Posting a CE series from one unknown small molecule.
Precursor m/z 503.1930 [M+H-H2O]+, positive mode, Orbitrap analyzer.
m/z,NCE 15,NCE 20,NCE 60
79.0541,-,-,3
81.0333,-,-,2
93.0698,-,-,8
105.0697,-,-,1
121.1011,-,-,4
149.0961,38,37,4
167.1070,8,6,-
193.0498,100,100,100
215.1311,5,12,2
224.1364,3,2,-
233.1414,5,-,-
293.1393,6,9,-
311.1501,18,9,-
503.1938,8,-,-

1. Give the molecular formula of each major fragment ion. 311.1501 C16H23O6+, 193.0498 C10H9O4+, 149.0961 C10H13O+
2. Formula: C26H32O11
3. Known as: cypellocarpin C
4. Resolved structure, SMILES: Cc1cc(=O)c2c(O)cc(OC3OC(COC(=O)C4=CCC(C(C)(C)O)CC4)C(O)C(O)C3O)cc2o1
